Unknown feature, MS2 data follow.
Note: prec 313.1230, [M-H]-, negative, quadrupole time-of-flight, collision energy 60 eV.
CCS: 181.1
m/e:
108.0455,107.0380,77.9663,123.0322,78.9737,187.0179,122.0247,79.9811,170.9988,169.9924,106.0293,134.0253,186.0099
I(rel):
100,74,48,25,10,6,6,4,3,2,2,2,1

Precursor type [M-H]-; M(neutral) = 313.1230 + 1.0073 = 314.1303 Da.
10 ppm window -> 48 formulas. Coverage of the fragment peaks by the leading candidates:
C14H22N2O4S +0.8 ppm, 100%
C13H20FN4O2P -1.6 ppm, 96%
C14H20ClFN4O -2.2 ppm, 95%
C7H17ClF2N10 +2.7 ppm, 95%
On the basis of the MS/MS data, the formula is C14H22N2O4S (+0.8 ppm; 5 rings and double bonds).
Given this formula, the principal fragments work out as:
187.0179 C6H7N2O3S-, loss of C8H14O
170.9988 C6H5NO3S-, loss of C8H16NO
108.0455 C6H6NO-, loss of C8H15NO3S
107.0380 C6H5NO-, loss of C8H16NO3S
79.9811 H2NO2S-, loss of C14H19NO2
78.9737 HNO2S-, loss of C14H20NO2
77.9663 NO2S-, loss of C14H21NO2
Substructure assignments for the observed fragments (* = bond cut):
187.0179 *Nc1cc(S(N)(=O)=O)ccc1O
170.9988 *c1cc(S(N)(=O)=O)ccc1O
108.0455 *Nc1cc(*)ccc1O
107.0380 *Nc1cc(*)ccc1O
On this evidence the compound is N-(2-hydroxy-5-sulfamoylphenyl)-2-propylpentanamide (C14H22N2O4S), SMILES c1(O)ccc(S(N)(=O)=O)cc1NC(=O)C(CCC)CCC.
